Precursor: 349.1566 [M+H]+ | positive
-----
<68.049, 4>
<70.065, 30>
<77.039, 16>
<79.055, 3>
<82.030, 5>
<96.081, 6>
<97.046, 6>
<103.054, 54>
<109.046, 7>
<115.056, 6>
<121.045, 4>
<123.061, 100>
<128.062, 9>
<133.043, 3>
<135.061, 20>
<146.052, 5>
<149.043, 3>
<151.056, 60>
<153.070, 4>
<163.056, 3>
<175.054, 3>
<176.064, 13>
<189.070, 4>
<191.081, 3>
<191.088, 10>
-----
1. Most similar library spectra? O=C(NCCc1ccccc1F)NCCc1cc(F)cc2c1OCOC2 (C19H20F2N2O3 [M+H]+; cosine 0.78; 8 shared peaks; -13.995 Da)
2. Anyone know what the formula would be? C18H21FN2O4
3. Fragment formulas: 191.088 C12H12FO+, 176.064 C11H9FO+, 151.056 C9H8FO+, 135.061 C9H8F+, 123.061 C8H8F+, 103.054 C8H7+, 77.039 C6H5+, 70.065 C4H8N+
4. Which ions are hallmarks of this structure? 109.046 = fluorobenzyl, 77.039 = phenyl, 70.065 = pyrrolinium (proline/pyrrolidine immonium)
5. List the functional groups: amide; lactam; benzene ring; aryl fluoride
6. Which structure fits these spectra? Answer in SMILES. C1OCc2cc(F)cc(CCNC(=O)C3CC(=O)N(C4CC4)C3)c2O1
7. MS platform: Bruker timsTOF Pro 2
8. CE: 60 eV
9. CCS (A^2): 170.6
